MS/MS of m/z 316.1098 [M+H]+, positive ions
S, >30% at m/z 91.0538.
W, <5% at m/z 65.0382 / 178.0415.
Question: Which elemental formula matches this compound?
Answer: C18H18ClNO2
Question: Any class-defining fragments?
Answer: 91.0538 = benzyl/tropylium
Question: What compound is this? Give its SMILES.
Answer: O=C(O)C1CN(Cc2ccccc2)CC1c1ccc(Cl)cc1
Question: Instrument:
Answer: Orbitrap ID-X
Question: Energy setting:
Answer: NCE 60
